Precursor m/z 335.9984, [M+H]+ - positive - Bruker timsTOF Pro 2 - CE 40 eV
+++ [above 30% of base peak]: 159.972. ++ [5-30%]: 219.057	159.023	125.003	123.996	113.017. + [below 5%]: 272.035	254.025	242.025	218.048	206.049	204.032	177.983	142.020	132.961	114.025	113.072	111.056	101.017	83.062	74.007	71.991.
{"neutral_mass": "334.9898", "formula": "C11H11Cl2N3O3S", "fragments": "159.972 C6H4Cl2N+, 159.023 C5H7N2O2S+, 123.996 C6H3ClN+", "rdbe": "7", "smiles": "Cn1c(CO)cnc1S(=O)(=O)Cc1ncc(Cl)cc1Cl"}
